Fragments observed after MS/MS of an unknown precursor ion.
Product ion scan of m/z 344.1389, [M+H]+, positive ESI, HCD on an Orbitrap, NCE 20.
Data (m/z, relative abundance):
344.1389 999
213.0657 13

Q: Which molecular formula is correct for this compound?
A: C21H17N3O2
Q: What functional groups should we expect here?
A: amide; benzene ring; pyridine
Q: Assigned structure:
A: Cc1cc(C)cc(C(=O)Nc2ccc(-c3nc4ncccc4o3)cc2)c1
